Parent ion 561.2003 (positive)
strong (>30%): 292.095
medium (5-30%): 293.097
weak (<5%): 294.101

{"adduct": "[2M+Na]+", "formula": "C16H15NO3", "instrument": "Bruker timsTOF Pro 2", "collision_energy": "20/40/60 eV combined", "ccs": "232.2"}
